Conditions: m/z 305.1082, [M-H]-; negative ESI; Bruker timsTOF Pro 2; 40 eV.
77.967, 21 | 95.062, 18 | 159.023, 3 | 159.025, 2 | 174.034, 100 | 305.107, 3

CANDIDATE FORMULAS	C14H18N4O2S (+1.4 ppm), C11H19FN4O3S (-2.3 ppm), C11H22ClF3N2S (+3.4 ppm), C12H23N2O3PS (-4.0 ppm), C13H20ClF5 (-6.2 ppm); 42 CHNOPSFCl formulas within 10 ppm
FORMULA	C14H18N4O2S
FRAGMENTS	174.034 C5H8N3O2S-, 95.062 C5H7N2-, 77.967 NO2S-
RDBE	8
SMILES	Cc1ncc(S(=O)(=O)NC2Cc3ccccc3C2N)n1C
